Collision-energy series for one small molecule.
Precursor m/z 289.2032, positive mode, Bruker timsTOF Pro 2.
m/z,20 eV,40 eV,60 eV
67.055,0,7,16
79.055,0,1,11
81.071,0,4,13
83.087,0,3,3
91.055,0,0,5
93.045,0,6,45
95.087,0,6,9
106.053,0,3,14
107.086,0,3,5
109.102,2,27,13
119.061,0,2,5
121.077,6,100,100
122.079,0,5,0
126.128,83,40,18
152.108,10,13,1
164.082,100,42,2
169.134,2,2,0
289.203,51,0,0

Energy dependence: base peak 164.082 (C8H10N3O+) at low CE -> 121.077 (C7H9N2+) at high CE.
Question: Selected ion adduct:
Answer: [M+H]+
Question: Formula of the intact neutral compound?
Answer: C16H24N4O
Question: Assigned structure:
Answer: Cc1nccnc1CCNC(=O)N1CC2CCCCC2C1
